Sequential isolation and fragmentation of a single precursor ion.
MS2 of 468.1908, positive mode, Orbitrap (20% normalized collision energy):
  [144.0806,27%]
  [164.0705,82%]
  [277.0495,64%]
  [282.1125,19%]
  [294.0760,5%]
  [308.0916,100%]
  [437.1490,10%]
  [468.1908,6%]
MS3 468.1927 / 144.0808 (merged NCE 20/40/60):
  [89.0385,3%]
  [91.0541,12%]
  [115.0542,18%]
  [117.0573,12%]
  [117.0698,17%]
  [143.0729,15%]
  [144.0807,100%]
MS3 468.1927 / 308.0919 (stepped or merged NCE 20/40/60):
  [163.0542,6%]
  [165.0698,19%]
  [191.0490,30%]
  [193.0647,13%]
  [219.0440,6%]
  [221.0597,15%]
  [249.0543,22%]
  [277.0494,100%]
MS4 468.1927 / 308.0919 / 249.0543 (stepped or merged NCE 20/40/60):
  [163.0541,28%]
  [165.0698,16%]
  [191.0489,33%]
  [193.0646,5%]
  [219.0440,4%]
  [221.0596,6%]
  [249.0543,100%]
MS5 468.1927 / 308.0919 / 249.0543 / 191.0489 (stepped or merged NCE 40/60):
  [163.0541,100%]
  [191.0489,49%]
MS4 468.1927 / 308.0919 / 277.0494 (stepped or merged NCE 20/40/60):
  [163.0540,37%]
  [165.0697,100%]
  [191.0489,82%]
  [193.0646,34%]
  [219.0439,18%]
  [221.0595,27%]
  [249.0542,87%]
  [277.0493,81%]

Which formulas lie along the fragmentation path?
C28H26N3O4+, minus C18H16N2O4 gives C10H10N+
C28H26N3O4+, minus C10H12N2 gives C18H14NO4+, minus C2H5NO gives C16H9O3+, minus C2H2O2 gives C14H7O+
C28H26N3O4+, minus C10H12N2 gives C18H14NO4+, minus CH5N gives C17H9O4+
Adduct: [M+H]+
Formula: C28H25N3O4
Smiles: CN1C(=O)c2ccccc2C(C(=O)NCCc2c[nH]c3ccccc23)C1c1ccc2c(c1)OCO2
